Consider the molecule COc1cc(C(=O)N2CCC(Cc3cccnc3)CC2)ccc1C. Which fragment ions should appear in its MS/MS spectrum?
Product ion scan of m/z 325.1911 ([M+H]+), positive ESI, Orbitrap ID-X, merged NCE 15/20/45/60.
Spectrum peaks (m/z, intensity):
325.1910; 100 <C20H25N2O2+>
149.0593; 43 <C9H9O2+>
91.0538; 26 <C7H7+>
92.0491; 24 <C6H6N+>
139.0749; 22
109.0644; 8 <C7H9O+>
95.0487; 6 <C6H7O+>
132.0804; 5 <C9H10N+>
